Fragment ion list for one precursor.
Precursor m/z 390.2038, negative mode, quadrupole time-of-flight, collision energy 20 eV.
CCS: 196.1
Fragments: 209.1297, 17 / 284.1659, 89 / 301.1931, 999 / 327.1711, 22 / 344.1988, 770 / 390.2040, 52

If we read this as [M+HCOO]-, the neutral should be 390.2038 - 44.9982 = 345.2056 Da.
Elemental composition C19H27N3O3 (+1.0 ppm, RDBE 8), picked from 26 formulas within 10 ppm.
The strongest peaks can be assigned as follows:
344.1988 C19H26N3O3-, loss of formic acid from the adduct (CH2O2)
301.1931 C18H25N2O2-, loss of C2H3NO3
284.1659 C18H22NO2-, loss of C2H6N2O3
Cleavage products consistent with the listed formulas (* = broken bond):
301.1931 *NC(Cc1ccccc1)C(=O)NC1CCOC2(CCCC2)C1
284.1659 *C(Cc1ccccc1)C(=O)NC1CCOC2(CCCC2)C1
Verdict: NC(=O)NC(Cc1ccccc1)C(=O)NC1CCOC2(CCCC2)C1 (formula C19H27N3O3).
